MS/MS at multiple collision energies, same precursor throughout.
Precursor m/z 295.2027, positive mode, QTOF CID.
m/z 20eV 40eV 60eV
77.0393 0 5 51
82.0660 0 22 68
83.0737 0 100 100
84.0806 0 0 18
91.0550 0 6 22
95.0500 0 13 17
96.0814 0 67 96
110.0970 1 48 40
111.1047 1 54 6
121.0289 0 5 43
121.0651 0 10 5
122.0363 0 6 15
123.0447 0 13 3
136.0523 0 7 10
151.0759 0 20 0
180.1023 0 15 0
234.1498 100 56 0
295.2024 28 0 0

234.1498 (C14H20NO2+) dominates at low energy and 83.0737 (C5H9N+) at high energy.
adduct: [M+H]+
fragments: 234.1498 C14H20NO2+; 180.1023 C10H14NO2+; 151.0759 C9H11O2+; 123.0447 C7H7O2+; 122.0363 C7H6O2+; 121.0651 C8H9O+; 121.0289 C7H5O2+; 111.1047 C7H13N+
formula: C16H26N2O3
smiles: C1CCC(NCCO)CN1CCOc1ccccc1OC
